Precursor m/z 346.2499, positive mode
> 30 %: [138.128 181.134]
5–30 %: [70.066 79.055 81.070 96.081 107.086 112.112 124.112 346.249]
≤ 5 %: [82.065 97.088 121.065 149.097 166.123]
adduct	[M+H]+
neutral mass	345.2416
formula	C20H31N3O2
precursor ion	C20H32N3O2+
fragments	181.134 C10H17N2O+; 138.128 C9H16N+; 124.112 C8H14N+; 112.112 C7H14N+; 107.086 C8H11+; 81.070 C6H9+; 79.055 C6H7+; 70.066 C4H8N+
diagnostic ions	121.065 = methoxybenzyl
smiles	COc1ccc(CCCNC(=O)NC2CC3CCCC(C2)N3C)cc1
instrument	Bruker timsTOF Pro 2
collision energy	40 eV
ccs	180.4
